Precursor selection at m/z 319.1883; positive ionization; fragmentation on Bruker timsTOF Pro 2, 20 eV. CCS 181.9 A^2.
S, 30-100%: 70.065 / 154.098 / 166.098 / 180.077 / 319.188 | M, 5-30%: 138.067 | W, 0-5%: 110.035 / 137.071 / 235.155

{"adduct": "[M+H]+", "formula": "C15H22N6O2", "smiles": "C1CCC(c2noc(C)n2)N1C(=O)Nc1cnn(CC(C)C)c1", "name": "2-(5-methyl-1,2,4-oxadiazol-3-yl)-N-[1-(2-methylpropyl)-1H-pyrazol-4-yl]pyrrolidine-1-carboxamide"}
